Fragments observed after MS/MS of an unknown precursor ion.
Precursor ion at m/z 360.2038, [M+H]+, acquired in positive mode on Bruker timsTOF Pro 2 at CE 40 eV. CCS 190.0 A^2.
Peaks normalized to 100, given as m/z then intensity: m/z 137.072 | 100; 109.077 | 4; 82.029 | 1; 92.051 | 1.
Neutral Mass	359.1957
Precursor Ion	C18H26N5O3+
Fragments	137.072 C7H9N2O+; 109.077 C6H9N2+
Formula	C18H25N5O3
Rdbe	9
Groups	amide; piperidine; pyrazole
Smiles	CCc1nn(C)cc1C(=O)N1CCCCC1c1nnc(C2CCCO2)o1
Name	1-(3-ethyl-1-methyl-1H-pyrazole-4-carbonyl)-2-{5-[(2R)-oxolan-2-yl]-1,3,4-oxadiazol-2-yl}piperidine
